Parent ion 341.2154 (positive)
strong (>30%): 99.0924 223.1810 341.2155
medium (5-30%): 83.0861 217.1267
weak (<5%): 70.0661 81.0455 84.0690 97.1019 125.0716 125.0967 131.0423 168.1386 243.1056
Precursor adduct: [M+H]+
Exact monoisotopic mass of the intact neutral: 340.2075
What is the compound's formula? C17H26F2N4O
Precursor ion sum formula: C17H27F2N4O+
Key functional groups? amide, tertiary amine, piperazine, imidazole
Give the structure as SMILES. CC(C)(CC(=O)N1CCN(Cc2nccn2C(F)F)CC1)C1CC1
Instrument: Bruker timsTOF Pro 2
Which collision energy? 20/40/60 eV combined
Collision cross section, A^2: 182.1
